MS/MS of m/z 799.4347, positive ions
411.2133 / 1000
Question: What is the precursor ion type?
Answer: [2M+Na]+
Question: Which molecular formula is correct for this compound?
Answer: C19H28N6O3
Question: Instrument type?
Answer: Bruker timsTOF Pro 2
Question: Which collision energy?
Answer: 60 eV
Question: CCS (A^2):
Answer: 264.6
